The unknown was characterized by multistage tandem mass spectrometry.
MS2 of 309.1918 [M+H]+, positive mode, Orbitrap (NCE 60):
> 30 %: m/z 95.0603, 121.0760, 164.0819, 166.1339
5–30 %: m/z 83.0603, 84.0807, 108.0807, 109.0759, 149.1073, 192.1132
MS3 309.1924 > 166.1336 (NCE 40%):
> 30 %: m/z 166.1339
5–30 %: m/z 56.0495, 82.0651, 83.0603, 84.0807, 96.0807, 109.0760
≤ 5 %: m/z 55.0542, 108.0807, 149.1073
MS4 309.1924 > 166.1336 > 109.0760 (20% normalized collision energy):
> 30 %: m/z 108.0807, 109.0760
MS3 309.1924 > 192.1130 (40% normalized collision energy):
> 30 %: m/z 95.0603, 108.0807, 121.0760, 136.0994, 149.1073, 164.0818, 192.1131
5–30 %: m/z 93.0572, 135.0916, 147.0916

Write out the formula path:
C15H25N4O3+ -(C6H9NO3)-> C9H16N3+ -(C3H7N)-> C6H9N2+
C15H25N4O3+ -(C5H11NO2)-> C10H14N3O+
Suggest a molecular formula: C15H24N4O3
Identify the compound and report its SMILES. Cn1cncc1C1CCN(C(=O)NCC2COCCO2)CC1
